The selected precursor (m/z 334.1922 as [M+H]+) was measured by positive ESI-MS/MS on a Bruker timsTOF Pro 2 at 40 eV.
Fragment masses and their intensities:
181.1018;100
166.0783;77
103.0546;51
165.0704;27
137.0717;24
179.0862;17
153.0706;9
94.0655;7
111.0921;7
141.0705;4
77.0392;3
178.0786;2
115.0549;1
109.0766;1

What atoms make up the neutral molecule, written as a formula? C21H23N3O
Which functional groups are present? nitrile, urea, benzene ring, piperidine
Name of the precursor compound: 4-cyano-N-(1,2-diphenylethyl)piperidine-1-carboxamide
Structural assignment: N#CC1CCN(C(=O)NC(Cc2ccccc2)c2ccccc2)CC1
